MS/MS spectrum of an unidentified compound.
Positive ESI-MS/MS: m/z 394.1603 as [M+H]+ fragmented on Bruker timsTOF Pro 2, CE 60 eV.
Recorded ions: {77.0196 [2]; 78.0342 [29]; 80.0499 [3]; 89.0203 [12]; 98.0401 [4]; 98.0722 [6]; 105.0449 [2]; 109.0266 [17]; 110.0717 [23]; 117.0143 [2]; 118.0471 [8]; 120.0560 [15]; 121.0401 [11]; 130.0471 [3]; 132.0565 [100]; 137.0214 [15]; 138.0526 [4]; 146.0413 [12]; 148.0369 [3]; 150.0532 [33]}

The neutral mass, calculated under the [M+H]+ assumption, is 394.1603 - 1.0073 = 393.1530 Da.
115 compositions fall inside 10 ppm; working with C17H18F3N7O (+1.3 ppm; RDBE 11).
MS2 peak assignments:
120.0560 C6H6N3+, loss of C11H13F3N4O
110.0717 C5H8N3+, loss of C12H11F3N4O
109.0266 C4H4F3+, loss of C13H15N7O
89.0203 C4H3F2+, loss of C13H16FN7O
78.0342 C5H4N+, loss of C12H15F3N6O
Bond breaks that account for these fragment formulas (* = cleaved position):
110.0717 *Cc1n[nH]c(CC)n1
78.0342 *c1ccncc1
Spectrum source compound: c1(-c2ccncc2)noc(C2(C(F)(F)F)CCN(Cc3n[nH]c(CC)n3)C2)n1, C17H18F3N7O.
